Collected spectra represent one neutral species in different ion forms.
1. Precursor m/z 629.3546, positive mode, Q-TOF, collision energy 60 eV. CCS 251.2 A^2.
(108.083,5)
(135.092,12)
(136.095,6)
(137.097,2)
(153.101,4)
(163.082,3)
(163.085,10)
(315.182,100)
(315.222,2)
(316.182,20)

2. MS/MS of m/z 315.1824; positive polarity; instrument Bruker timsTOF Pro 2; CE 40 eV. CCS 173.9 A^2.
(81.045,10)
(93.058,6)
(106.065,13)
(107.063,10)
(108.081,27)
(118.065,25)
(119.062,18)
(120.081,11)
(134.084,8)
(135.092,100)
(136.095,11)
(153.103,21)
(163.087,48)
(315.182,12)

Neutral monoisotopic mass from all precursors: 314.1737 from 629.3546 as [2M+H]+, 314.1751 from 315.1824 as [M+H]+.
Molecular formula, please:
C17H22N4O2
Peak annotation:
from the [2M+H]+ precursor, 315.182 C17H23N4O2+, 163.085 C9H11N2O+, 153.101 C8H13N2O+, 135.092 C8H11N2+
SMILES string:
CCc1cnccc1CNC(=O)C1CCCOC1c1cn[nH]c1
Substance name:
(2R,3R)-N-[(3-ethylpyridin-4-yl)methyl]-2-(1H-pyrazol-4-yl)oxane-3-carboxamide
